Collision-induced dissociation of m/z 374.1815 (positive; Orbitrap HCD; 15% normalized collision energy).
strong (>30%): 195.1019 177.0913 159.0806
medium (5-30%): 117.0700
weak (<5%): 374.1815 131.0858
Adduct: [M+NH4]+
Neutral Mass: 356.1471
Formula: C17H24O8
Class: Lipids and lipid-like molecules > Fatty Acyls > Fatty acyl glycosides
Smiles: O=C(O)CC(CCc1ccccc1)OC1OC(CO)C(O)C(O)C1O
Name: (3R)-5-phenyl-3-[(2R,3R,4S,5S,6R)-3,4,5-trihydroxy-6-(hydroxymethyl)oxan-2-yl]oxypentanoic acid
Main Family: Lamiaceae
